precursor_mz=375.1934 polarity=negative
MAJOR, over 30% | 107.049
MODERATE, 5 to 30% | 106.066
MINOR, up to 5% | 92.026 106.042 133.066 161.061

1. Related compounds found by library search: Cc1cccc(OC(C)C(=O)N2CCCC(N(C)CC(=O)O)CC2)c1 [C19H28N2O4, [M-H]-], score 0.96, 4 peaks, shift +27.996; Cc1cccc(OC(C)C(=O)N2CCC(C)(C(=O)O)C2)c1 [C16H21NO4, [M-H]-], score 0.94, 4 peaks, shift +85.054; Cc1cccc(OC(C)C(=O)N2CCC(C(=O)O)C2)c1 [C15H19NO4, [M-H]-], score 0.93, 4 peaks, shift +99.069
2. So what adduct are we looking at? [M-H]-
3. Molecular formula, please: C20H28N2O5
4. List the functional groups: carboxylic acid; amide; benzene ring
5. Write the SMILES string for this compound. c1ccc(OC(C)C(=O)N2CCCC(N(CC(=O)O)C(C)=O)CC2)cc1C
6. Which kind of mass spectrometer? Bruker timsTOF Pro 2
7. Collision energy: 60 eV
8. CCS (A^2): 189.5
